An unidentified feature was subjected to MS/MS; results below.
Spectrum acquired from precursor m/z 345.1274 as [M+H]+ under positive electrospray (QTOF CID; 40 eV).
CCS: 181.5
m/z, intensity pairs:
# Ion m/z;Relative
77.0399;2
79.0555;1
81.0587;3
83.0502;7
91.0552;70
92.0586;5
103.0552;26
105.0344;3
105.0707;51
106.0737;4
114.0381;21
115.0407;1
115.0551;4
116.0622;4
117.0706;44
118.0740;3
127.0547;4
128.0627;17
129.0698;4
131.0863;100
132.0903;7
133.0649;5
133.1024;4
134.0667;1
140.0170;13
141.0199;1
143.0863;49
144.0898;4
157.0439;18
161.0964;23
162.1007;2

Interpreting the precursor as [M+H]+ gives M = 345.1274 - 1.0073, i.e. 344.1201 Da.
81 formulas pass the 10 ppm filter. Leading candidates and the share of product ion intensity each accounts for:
C11H20N8OS2 -0.1 ppm, 97%
C15H21FN2O4S -1.4 ppm, 100%
C18H20N2O3S +1.9 ppm, 100%
C13H15F3N6O2 -2.1 ppm, 96%
C12H21N6O2PS +4.9 ppm, 99%
Candidate C18H20N2O3S preferred (+1.9 ppm, RDBE 10); candidates such as C15H21FN2O4S achieve the same coverage only with more heteroatom kinds.
Explained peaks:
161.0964 C11H13O+, loss of C7H8N2O2S
157.0439 C6H9N2OS+, loss of C12H12O2
143.0863 C11H11+, loss of C7H10N2O3S
131.0863 C10H11+, loss of C8H10N2O3S
117.0706 C9H9+, loss of C9H12N2O3S
114.0381 C5H8NS+, loss of C13H13NO3
105.0707 C8H9+, loss of C10H12N2O3S
103.0552 C8H7+, loss of C10H14N2O3S
91.0552 C7H7+, loss of C11H14N2O3S
Assign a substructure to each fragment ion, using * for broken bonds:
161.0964 *C1(c2ccccc2)CCOCC1
157.0439 *Nc1cc(C(N)=O)sc1C
114.0381 *Nc1cc(*)sc1C
The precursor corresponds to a C18H20N2O3S species with structure Cc1sc(C(N)=O)cc1NC(=O)C1(c2ccccc2)CCOCC1.
Exact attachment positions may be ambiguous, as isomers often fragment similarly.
